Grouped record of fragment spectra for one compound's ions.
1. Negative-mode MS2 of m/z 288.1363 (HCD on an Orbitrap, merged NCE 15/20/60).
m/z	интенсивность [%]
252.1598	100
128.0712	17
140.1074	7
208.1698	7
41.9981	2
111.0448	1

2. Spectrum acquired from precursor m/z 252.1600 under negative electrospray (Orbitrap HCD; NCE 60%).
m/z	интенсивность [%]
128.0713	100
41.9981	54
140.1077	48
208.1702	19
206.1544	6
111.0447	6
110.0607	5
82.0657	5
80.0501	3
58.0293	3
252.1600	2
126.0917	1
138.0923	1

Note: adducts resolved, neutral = 253.1669 from 288.1363 as [M+Cl]-; 253.1673 from 252.1600 as [M-H]-.
Which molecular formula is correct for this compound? C14H23NO3. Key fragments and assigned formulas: from the [M+Cl]- precursor, 252.1598 C14H22NO3-; 208.1698 C13H22NO-; 140.1074 C8H14NO-; 128.0712 C6H10NO2-. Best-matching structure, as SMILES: C1C(NC(=O)C2CCCCCC2)CCC1C(=O)O.
